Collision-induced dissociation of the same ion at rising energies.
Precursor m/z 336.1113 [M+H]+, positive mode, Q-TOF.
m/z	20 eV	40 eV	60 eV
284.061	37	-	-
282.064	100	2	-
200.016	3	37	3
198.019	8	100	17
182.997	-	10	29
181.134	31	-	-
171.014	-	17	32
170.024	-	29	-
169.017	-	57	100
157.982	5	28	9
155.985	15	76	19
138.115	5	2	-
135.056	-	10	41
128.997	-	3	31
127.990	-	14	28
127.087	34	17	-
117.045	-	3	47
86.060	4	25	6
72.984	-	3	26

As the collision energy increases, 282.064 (C12H13ClN3O3+) gives way to 169.017 (C7H6ClN2O+) as the dominant ion.
{"fragments": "282.064 C12H13ClN3O3+; 182.997 C7H4ClN2O2+; 169.017 C7H6ClN2O+; 155.985 C6H3ClNO2+; 135.056 C7H7N2O+; 127.990 C5H3ClNO+; 127.087 C6H11N2O+", "formula": "C16H18ClN3O3", "smiles": "N(C)(C(=O)c1cnc(OCC2CC2)c(Cl)c1)c1c(C)noc1C"}
